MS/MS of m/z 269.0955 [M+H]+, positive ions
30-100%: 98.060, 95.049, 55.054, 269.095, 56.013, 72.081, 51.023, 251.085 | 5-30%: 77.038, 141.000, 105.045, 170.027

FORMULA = C12H16N2O3S
PRECURSOR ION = C12H17N2O3S+
RDBE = 6
GROUPS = amide; sulfonamide; benzene ring; pyrrolidine
SMILES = O=C(CNS(=O)(=O)c1ccccc1)N1CCCC1
INSTRUMENT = Orbitrap ID-X, MSn scans merged into one pseudo-MS2
COLLISION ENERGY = merged NCE 20/30/40/60
